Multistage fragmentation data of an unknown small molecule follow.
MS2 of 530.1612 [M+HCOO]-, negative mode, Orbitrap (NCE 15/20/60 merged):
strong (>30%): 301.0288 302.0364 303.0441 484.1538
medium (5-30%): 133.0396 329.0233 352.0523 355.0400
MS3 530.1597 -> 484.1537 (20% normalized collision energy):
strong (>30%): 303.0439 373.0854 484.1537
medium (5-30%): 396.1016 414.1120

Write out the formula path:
C25H26ClFN5O5- -(CH2O2)-> C24H24ClFN5O3-
{"formula": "C24H25ClFN5O3", "class": "Benzodiazines", "smiles": "CN(C)CC=CC(=O)Nc1cc2c(Nc3ccc(F)c(Cl)c3)ncnc2cc1OC1CCOC1", "name": "Afatinib"}
